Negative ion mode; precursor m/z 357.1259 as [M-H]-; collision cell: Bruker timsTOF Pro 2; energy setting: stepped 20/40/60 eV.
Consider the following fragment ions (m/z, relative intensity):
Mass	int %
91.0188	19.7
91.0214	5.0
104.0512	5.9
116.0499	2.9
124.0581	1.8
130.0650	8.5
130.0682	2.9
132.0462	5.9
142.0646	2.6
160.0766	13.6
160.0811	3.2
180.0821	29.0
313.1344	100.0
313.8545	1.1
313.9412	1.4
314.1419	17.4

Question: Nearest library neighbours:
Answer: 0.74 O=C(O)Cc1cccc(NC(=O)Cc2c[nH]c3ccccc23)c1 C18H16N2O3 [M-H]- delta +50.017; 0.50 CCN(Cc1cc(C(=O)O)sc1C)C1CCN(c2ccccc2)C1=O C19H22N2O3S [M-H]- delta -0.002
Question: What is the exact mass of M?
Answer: 358.1329
Question: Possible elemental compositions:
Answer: C19H19FN2O4 (+0.8 ppm), C13H21F3N2O6 (-5.6 ppm), C15H29ClFO2PS (+9.3 ppm); 91 CHNOPSFCl formulas within 10 ppm
Question: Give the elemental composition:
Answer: C19H19FN2O4
Question: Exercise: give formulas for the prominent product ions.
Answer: 313.1344 C18H18FN2O2-, 160.0766 C10H10NO-, 130.0650 C9H8N-
Question: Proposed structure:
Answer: O=C(NC(C(=O)O)c1ccccc1)c1ccc(N2CCOCC2)c(F)c1
